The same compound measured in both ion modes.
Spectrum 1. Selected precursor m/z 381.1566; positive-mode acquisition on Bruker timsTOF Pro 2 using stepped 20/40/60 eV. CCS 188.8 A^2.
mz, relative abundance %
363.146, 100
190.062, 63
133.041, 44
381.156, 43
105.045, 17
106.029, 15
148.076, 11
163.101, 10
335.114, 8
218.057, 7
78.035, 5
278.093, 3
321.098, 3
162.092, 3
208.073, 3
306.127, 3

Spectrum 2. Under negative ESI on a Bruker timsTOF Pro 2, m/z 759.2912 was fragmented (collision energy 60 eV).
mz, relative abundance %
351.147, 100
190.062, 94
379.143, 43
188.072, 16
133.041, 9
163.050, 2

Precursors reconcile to 380.1493 from 381.1566 as [M+H]+, 380.1492 from 759.2912 as [2M-H]-.
Formula	C20H20N4O4
Fragments	from the [M+H]+ precursor, 363.146 C20H19N4O3+, 335.114 C18H15N4O3+, 190.062 C9H8N3O2+, 148.076 C9H10NO+, 106.029 C6H4NO+
Smiles	n1(C)c(=O)c2ccc(C(=O)N3CCC(C)c4cccc(O)c43)nc2n(C)c1=O
